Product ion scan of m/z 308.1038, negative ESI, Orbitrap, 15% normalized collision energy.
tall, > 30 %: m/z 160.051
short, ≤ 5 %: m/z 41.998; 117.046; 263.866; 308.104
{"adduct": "[M-H]-", "formula": "C17H15N3O3"}
